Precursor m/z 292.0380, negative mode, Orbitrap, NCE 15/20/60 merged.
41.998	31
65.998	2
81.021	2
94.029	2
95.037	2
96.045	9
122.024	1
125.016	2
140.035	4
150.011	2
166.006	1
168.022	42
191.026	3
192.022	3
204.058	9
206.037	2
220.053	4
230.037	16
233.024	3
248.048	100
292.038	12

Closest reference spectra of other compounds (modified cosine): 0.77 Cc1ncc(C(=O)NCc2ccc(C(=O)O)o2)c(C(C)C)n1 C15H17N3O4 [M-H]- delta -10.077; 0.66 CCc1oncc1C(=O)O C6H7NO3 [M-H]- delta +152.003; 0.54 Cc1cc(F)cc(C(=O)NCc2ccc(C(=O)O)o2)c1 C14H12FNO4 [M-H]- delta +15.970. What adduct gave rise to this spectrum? [M-H]-. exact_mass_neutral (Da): 293.0455. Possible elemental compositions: C14H12ClNO4 (-0.7 ppm), C13H4FN7O (-2.9 ppm), C7H18Cl2N3O3P (-3.4 ppm), C9H12ClF4NO3 (+3.7 ppm); 26 CHNOPSFCl formulas within 5 ppm. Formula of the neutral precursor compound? C14H12ClNO4. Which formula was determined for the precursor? C14H11ClNO4-. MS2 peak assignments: 248.048 C13H11ClNO2-, 168.022 C8H7ClNO-, 41.998 CNO-. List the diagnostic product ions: 41.998 = cyanate. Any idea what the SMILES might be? C(=O)(O)c1ccc(CNC(=O)c2ccc(Cl)cc2C)o1.
